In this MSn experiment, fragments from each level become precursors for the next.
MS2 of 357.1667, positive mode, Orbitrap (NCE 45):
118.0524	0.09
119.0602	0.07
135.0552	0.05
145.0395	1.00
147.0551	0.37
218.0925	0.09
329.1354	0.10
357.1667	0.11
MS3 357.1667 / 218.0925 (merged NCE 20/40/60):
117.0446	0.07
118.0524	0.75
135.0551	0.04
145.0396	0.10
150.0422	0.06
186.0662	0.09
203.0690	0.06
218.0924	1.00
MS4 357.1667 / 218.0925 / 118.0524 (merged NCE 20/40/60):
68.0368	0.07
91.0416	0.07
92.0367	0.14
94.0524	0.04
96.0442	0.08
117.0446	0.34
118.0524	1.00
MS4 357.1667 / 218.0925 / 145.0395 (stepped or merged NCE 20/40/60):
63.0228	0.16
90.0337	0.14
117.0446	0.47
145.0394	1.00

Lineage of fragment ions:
C17H21N6O3+, minus C6H9N3O gives C11H12N3O2+, minus C4H6NO2 gives C7H6N2+
C17H21N6O3+, minus C6H9N3O gives C11H12N3O2+, minus C3H7NO gives C8H5N2O+
Adduct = [M+H]+
Formula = C17H20N6O3
Smiles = CCn1c(C2CC(OC)CN2C(=O)c2ccc3nccn3c2)n[nH]c1=O
